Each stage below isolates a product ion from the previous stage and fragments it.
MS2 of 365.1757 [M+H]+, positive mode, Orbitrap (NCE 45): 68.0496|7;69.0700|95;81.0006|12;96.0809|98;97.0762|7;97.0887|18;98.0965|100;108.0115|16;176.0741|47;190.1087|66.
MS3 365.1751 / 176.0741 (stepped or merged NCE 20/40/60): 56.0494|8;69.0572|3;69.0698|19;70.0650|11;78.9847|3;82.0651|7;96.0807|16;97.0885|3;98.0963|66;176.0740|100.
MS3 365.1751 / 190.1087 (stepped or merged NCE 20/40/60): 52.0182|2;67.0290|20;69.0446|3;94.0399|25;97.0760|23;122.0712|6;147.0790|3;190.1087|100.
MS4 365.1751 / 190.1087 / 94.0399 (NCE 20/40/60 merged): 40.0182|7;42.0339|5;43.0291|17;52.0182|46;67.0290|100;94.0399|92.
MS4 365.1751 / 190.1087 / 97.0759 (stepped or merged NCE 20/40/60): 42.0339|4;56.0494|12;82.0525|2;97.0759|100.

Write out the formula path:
C16H25N6O2S+, minus C9H11N5 gives C7H14NO2S+
C16H25N6O2S+, minus C7H13NO2S gives C9H12N5+, minus C5H8N2 gives C4H4N3+
C16H25N6O2S+, minus C7H13NO2S gives C9H12N5+, minus C4H3N3 gives C5H9N2+
MolecularFormula: C16H24N6O2S. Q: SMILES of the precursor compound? Cc1cc(C)n(-c2ccnc(NC3CCN(S(C)(=O)=O)CC3C)n2)n1.
